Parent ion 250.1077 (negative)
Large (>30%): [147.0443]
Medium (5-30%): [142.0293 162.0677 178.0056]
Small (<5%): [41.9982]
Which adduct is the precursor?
[M-H]-
Formulas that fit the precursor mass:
C8H18ClN5O2 (+0.3 ppm), C11H19F2NOS (-2.3 ppm), C14H18FNS (+2.3 ppm), C13H17NO4 (-3.1 ppm); 5 CHNOPSFCl formulas within 5 ppm
Which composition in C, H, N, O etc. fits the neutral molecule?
C13H17NO4
Sum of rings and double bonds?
6
What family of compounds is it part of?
Organoheterocyclic compounds > Tetrahydroisoquinolines
Can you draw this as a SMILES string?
COc1cc2c(cc1OC)C(CC(=O)O)NCC2
Instrument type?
Orbitrap ID-X
Energy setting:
NCE 60
